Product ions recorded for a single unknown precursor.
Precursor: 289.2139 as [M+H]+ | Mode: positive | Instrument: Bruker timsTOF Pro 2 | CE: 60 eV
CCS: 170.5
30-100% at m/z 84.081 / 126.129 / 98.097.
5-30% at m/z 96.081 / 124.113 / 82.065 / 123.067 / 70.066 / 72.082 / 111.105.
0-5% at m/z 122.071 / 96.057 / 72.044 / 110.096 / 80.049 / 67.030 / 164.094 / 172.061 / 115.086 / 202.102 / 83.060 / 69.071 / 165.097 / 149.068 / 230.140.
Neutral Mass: 288.2062
Precursor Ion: C15H25N6+
Formula: C15H24N6
Rdbe: 7
Smiles: N(c1cc(CC)nc2ncnn12)C1CCN(CCC)CC1
